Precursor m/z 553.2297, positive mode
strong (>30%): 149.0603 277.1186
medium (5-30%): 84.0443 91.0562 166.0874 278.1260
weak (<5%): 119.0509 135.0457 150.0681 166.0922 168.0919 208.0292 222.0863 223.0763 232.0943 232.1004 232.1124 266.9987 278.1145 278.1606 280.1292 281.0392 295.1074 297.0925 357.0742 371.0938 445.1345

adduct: [2M+H]+
formula: C14H16N2O4
precursor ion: C28H33N4O8+
rdbe: 8
smiles: O=C1CCC(C(=O)NCCc2ccc3c(c2)OCO3)N1
name: N-[2-(1,3-dioxaindan-5-yl)ethyl]-5-oxopyrrolidine-2-carboxamide
instrument: Bruker timsTOF Pro 2
collision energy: stepped 20/40/60 eV
ccs: 221.8
